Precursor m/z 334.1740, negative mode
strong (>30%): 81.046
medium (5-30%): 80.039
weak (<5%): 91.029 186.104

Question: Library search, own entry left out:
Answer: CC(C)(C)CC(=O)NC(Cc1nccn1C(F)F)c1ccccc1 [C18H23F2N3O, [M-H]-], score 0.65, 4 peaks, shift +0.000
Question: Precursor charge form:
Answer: [M-H]-
Question: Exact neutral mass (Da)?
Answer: 335.1809
Question: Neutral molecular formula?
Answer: C18H23F2N3O
Question: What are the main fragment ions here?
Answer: 91.029 C5H3N2-, 81.046 C4H5N2-
Question: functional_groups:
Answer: amide; benzene ring; imidazole
Question: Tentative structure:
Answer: CC(C)CCC(=O)NC(Cc1nccn1C(F)F)c1ccccc1
Question: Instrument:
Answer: Bruker timsTOF Pro 2
Question: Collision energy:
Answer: 60 eV
Question: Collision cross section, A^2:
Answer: 180.3
